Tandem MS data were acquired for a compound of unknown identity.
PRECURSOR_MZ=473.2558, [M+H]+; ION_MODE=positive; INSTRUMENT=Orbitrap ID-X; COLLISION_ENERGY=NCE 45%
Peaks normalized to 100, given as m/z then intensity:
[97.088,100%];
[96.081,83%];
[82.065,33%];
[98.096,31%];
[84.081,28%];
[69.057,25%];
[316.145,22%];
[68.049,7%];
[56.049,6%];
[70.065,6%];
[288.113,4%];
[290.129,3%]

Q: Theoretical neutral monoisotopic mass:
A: 472.2474
Q: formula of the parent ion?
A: C28H33N4O3+
Q: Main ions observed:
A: 98.096 C6H12N+; 97.088 C6H11N+; 96.081 C6H10N+; 84.081 C5H10N+; 82.065 C5H8N+; 69.057 C4H7N+; 68.049 C4H6N+; 56.049 C3H6N+
Q: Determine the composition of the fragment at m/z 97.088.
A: C6H11N+
Q: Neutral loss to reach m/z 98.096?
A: C22H21N3O3
Q: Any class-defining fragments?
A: 70.065 = pyrrolinium (proline/pyrrolidine immonium)
Q: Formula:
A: C28H32N4O3
Q: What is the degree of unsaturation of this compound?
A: 15
Q: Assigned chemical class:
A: Benzenoids > Phenol ethers
Q: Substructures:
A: tertiary amine; aniline nitrogen; benzene ring; pyrrolidine; pyrimidine
Q: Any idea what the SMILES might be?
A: C1=CCOCc2cc(ccc2OCCN2CCCC2)Nc2nccc(n2)-c2cccc(c2)COC1
Q: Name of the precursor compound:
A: Pacritinib
